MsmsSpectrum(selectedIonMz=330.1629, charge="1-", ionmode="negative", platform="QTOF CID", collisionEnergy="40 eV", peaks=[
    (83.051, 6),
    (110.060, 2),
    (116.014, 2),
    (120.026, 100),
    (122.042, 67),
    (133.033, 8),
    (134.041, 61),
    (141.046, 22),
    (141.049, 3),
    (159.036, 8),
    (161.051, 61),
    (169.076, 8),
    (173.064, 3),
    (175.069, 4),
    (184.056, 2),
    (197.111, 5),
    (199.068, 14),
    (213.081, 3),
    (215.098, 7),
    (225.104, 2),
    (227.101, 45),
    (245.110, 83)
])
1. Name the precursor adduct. [M-H]-
2. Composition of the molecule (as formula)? C18H22FN3O2
3. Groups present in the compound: amide, alcohol, tertiary amine, nitrile, benzene ring, piperidine, aryl fluoride
4. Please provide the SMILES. N#Cc1cc(CN2CCC(C(O)C(=O)NC3CC3)CC2)ccc1F
